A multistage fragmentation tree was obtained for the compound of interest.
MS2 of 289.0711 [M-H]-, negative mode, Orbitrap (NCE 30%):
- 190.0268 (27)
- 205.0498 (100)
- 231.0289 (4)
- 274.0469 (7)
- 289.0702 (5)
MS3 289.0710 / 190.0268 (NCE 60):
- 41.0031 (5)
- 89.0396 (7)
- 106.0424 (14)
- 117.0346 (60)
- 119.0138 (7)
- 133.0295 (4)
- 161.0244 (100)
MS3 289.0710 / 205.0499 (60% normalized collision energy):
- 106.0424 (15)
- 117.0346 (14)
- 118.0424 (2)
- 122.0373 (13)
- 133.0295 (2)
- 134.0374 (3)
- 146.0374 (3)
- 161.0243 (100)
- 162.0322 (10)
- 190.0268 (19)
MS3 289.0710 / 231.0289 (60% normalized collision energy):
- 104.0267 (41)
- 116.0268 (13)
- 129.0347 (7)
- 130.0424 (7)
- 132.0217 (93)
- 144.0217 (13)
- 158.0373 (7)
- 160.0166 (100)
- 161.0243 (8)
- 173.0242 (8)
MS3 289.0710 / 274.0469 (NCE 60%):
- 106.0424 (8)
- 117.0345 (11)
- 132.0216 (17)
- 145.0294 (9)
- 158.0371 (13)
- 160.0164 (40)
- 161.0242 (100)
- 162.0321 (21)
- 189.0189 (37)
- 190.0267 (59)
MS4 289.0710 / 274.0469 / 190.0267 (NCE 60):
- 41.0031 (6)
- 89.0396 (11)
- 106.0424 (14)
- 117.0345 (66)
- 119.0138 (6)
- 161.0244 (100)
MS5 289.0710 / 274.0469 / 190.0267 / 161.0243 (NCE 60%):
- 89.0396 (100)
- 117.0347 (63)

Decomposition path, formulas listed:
C15H13O6-, minus C5H7O2 gives C10H6O4-
C15H13O6-, minus C4H4O2 gives C11H9O4-
C15H13O6-, minus C3H6O gives C12H7O5-
C15H13O6-, minus CH3 gives C14H10O6-, minus C4H4O2 gives C10H6O4-, minus CHO gives C9H5O3-
Q: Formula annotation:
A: C15H14O6
Q: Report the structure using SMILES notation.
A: COc1cc(O)cc2cc3c(c(O)c12)C(=O)CC(C)(O)O3
Q: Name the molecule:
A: O8-Demethylfonsecin B
Q: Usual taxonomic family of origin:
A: Trichocomaceae
